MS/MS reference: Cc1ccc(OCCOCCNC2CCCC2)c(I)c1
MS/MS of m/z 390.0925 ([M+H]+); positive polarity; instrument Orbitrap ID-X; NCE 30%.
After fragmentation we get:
Peak m/z|INTENSITY|annotation
44.0493|40|C2H6N+
112.1116|100|C7H14N+
134.0725|5|C9H10O+
322.0291|9|C11H17INO2+
390.0926|11|C16H25INO2+
